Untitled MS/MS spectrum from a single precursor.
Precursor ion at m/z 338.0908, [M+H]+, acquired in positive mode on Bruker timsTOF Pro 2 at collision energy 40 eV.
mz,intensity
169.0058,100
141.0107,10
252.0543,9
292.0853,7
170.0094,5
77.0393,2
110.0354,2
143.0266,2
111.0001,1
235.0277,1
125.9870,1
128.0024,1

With [M+H]+ as the ion type, we get M = 338.0908 - 1.0073 = 337.0835.
Elemental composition C15H16ClN3O4 (+1.7 ppm, RDBE 9), picked from 84 formulas within 10 ppm.
Main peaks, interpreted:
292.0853 C14H15ClN3O2+, loss of formic acid (or H2O + CO) (CH2O2)
252.0543 C11H11ClN3O2+, loss of C4H6O2
169.0058 C8H6ClO2+, loss of C7H11N3O2
141.0107 C7H6ClO+, loss of C8H11N3O3
Bond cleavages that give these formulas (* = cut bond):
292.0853 *C(C)(C)n1cc(NC(=O)c2ccc(Cl)c(OC)c2)cn1
252.0543 *n1cc(NC(=O)c2ccc(Cl)c(OC)c2)cn1
169.0058 *C(=O)c1ccc(Cl)c(OC)c1
141.0107 *c1ccc(Cl)c(OC)c1
Best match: c1c(C(=O)Nc2cnn(C(C)(C)C(=O)O)c2)ccc(Cl)c1OC [C15H16ClN3O4]
